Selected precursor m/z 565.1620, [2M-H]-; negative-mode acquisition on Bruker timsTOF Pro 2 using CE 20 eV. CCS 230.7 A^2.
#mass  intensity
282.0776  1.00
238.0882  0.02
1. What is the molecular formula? C16H13NO4
2. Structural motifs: carboxylic acid; amide; benzene ring
3. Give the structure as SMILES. O=C(O)c1cccc(C(=O)NC2COc3ccccc32)c1
